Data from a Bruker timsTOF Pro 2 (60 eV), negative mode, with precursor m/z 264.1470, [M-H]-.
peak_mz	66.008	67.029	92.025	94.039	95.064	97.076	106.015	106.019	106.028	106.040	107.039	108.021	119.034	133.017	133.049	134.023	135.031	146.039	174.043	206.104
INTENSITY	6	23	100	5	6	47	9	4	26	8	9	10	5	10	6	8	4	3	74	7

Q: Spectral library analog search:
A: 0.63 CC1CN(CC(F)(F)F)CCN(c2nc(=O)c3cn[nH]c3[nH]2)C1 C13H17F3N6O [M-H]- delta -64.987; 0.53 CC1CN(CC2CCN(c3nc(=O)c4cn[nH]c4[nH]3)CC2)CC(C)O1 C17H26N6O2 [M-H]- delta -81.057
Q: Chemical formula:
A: C12H19N5O2
Q: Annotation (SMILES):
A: COCCN(CC(C)C)c1nc(=O)c2cn[nH]c2[nH]1
